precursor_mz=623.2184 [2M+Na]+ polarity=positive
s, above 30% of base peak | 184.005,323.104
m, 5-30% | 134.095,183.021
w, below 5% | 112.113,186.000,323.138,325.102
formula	C13H20N2O4S
groups	carboxylic acid, amide, lactam, thioether
smiles	CC1CCC(NC(=O)CN2CSCC2=O)(C(=O)O)CC1
instrument	Bruker timsTOF Pro 2
collision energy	60 eV
ccs	235.1
